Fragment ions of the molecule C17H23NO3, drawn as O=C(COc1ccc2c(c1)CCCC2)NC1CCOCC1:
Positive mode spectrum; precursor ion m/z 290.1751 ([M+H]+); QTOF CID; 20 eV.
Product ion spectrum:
s, above 30% of base peak	290.1759 [C17H24NO3+] 206.1180 [C12H16NO2+] 161.0968 [C11H13O+]
m, 5-30%	85.0652 [C5H9O+] 149.0965 [C10H13O+] 189.0919 [C12H13O2+] 218.1180 [C13H16NO2+] 114.0916 [C6H12NO+]
Ion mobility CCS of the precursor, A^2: 176.5
